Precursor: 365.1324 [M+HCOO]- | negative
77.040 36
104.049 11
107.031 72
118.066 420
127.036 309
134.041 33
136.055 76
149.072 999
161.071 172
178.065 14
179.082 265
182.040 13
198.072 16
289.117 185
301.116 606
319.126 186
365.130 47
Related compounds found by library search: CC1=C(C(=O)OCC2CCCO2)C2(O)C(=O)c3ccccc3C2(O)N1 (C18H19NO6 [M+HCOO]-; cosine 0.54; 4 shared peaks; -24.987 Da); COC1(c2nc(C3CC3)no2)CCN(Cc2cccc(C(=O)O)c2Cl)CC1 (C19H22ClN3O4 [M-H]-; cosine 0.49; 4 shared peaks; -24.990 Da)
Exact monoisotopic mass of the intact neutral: 320.1336
What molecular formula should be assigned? C17H18F2N2O2
Neutral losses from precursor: CH2O2 (formic acid from the adduct) to 319.126
Groups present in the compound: alcohol, urea, benzene ring, aryl fluoride
Proposed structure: O=C(NCCc1cc(F)ccc1F)NC(CO)c1ccccc1
MS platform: Bruker timsTOF Pro 2
Collision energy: 20/40/60 eV combined
Collision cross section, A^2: 185.1
